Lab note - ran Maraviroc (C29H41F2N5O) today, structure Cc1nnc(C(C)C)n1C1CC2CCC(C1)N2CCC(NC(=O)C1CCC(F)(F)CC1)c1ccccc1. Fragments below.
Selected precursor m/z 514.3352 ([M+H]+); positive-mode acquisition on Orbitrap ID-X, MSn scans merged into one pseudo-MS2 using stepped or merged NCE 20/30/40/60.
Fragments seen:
strong [>30%] | 106.0648 [C7H8N+] / 117.0696 [C9H9+] / 280.1505 [C16H20F2NO+] / 389.2394 [C23H31F2N2O+]
medium [5-30%] | 91.0540 [C7H7+] / 99.0602 [C6H8F+] / 115.0540 [C9H7+] / 124.1118 [C8H14N+] / 514.3348 [C29H42F2N5O+]
weak [<5%] | 79.0540 [C6H7+] / 260.1442 [C16H19FNO+]
